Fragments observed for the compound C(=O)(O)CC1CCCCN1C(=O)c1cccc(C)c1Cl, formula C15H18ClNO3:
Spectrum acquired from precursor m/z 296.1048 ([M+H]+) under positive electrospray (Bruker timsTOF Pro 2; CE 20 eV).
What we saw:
<pre>
pic 84.0812 / 3 [C5H10N+]
pic 153.0106 / 100 [C8H6ClO+]
pic 236.0841 / 49 [C13H15ClNO+]
pic 278.0947 / 18 [C15H17ClNO2+]
pic 296.1060 / 11 [C15H19ClNO3+]
</pre>
